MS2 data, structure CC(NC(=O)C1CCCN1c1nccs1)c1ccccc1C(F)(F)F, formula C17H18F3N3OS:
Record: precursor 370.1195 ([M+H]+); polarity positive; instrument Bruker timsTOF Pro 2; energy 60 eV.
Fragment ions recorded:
strong [30-100%] at m/z 153.049 [C7H9N2S+].
medium [5-30%] at m/z 111.001 [C4H3N2S+] 133.045 [C9H6F+] 138.025 [C6H6N2S+] 126.037 [C6H8NS+] 86.006 [C3H4NS+] 155.044.
weak [0-5%] at m/z 136.022 [C7H6NS+] 124.022 [C6H6NS+] 125.017 113.030.
